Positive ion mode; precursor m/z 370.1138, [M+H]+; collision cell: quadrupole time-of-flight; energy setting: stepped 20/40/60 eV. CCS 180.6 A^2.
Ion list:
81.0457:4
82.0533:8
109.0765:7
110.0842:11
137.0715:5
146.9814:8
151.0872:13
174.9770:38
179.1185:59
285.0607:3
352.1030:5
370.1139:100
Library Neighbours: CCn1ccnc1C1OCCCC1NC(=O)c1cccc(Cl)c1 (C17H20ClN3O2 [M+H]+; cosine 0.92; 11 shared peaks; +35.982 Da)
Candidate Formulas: C10H17F6N5OS (+2.0 ppm), C17H18ClF2N3O2 (+2.6 ppm), C12H18F3N5O3S (-4.7 ppm), C16H20ClN3O5 (-7.1 ppm), C11H21FN5O4PS (+7.9 ppm); 108 CHNOPSFCl formulas within 10 ppm
Formula: C17H18ClF2N3O2
Fragments: 174.9770 C7H2ClF2O+, 146.9814 C6H2ClF2+, 110.0842 C6H10N2+, 109.0765 C6H9N2+, 82.0533 C4H6N2+
Rdbe: 9
Name: 2-chloro-N-[(2S,3S)-2-(1-ethyl-1H-imidazol-2-yl)oxan-3-yl]-4,5-difluorobenzamide
Smiles: CCn1ccnc1C1OCCCC1NC(=O)c1cc(F)c(F)cc1Cl
